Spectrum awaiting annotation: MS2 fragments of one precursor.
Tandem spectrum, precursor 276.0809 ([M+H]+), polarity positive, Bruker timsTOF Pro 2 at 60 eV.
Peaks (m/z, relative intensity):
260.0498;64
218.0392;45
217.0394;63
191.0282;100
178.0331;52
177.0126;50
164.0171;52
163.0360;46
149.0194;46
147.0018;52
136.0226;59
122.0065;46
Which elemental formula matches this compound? C13H13N3O2S. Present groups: thiophene, pyrimidine. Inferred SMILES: n1c(-c2ccon2)[nH]c(=O)c2cc(C(C)(C)C)sc12.
